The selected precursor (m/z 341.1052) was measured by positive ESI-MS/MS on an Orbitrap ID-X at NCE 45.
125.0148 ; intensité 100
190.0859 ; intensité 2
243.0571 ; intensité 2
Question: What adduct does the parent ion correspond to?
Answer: [M+H]+
Question: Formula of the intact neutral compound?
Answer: C19H17ClN2O2
Question: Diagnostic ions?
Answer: 125.0148 = chlorobenzyl
Question: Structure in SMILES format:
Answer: Clc1ccccc1Cn1cnc(-c2ccc(OCC)cc2)cc1=O
